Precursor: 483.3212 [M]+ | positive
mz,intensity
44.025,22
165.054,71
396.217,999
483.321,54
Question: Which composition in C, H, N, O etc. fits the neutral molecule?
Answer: C29H43N2O4+
Question: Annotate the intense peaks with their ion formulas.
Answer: 396.217 C24H30NO4+
Question: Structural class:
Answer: Benzenoids > Benzene and substituted derivatives > Anilides
Question: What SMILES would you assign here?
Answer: CCCCCCCCOc1ccccc1C(=O)Nc1ccc(C(=O)OCC[N+](C)(CC)CC)cc1
Question: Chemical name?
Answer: Otilonium
Question: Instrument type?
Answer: Orbitrap ID-X
Question: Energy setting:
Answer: NCE 30
